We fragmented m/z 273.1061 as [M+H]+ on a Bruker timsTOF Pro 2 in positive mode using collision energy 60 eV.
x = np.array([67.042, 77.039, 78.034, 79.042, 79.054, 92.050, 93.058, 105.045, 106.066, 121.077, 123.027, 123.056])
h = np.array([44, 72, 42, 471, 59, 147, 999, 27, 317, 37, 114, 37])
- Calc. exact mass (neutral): 272.0983
- Predicted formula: C15H16N2OS
- Calculated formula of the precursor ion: C15H17N2OS+
- Major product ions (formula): 123.056 C6H7N2O+; 123.027 C7H7S+; 121.077 C7H9N2+; 79.054 C6H7+; 79.042 C5H5N+; 78.034 C5H4N+; 77.039 C6H5+
- Name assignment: N-{2-[(4-methylphenyl)sulfanyl]ethyl}pyridine-4-carboxamide
- Structure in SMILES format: Cc1ccc(SCCNC(=O)c2ccncc2)cc1
